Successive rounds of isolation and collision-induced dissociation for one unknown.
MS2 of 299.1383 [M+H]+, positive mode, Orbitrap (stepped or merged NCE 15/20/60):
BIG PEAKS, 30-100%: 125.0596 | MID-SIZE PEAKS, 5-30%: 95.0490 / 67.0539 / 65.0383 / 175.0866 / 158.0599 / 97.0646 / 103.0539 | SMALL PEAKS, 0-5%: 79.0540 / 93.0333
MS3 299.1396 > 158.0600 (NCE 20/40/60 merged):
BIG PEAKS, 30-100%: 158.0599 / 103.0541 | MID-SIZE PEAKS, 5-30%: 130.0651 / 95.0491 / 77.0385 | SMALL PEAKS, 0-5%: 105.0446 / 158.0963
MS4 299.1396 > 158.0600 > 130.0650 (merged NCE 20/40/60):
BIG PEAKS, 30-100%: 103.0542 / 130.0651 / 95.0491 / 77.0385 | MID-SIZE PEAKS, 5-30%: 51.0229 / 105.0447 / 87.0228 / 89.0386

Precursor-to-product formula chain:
C17H19N2O3+ -(C7H11NO2)-> C10H8NO+ -(CO)-> C9H8N+
Formula	C17H18N2O3
Smiles	COCC(NC(=O)c1cc2cccc(C)c2[nH]1)c1ccco1
